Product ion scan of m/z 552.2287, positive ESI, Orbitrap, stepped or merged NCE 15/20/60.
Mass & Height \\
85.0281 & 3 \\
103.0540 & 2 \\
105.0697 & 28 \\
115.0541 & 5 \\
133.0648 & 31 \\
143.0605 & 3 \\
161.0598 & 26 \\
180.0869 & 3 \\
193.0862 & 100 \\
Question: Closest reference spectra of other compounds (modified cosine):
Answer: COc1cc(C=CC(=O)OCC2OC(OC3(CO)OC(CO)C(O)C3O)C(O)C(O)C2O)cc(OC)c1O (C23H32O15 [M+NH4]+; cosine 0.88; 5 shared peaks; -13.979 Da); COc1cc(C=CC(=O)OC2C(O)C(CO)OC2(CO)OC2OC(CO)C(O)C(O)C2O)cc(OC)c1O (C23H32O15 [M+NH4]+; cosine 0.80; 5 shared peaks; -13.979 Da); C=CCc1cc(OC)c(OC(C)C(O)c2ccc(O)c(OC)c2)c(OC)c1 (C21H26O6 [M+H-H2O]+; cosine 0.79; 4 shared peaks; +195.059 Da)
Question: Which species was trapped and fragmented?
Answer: [M+NH4]+
Question: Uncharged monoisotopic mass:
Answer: 534.1949
Question: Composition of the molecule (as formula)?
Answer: C23H34O14
Question: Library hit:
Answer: Isosyringinoside
Question: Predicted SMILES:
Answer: COc1cc(C=CCOC2OC(CO)C(O)C(O)C2O)cc(OC)c1OC1OC(CO)C(O)C(O)C1O
